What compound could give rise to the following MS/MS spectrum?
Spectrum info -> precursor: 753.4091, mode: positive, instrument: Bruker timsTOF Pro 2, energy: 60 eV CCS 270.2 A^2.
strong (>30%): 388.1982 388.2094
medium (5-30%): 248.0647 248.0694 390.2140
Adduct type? [2M+Na]+
Identify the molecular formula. C22H27N3O2
Connectivity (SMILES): O=C(NCCC(=O)N1CCCN2CCCC2C1)c1ccc2ccccc2c1
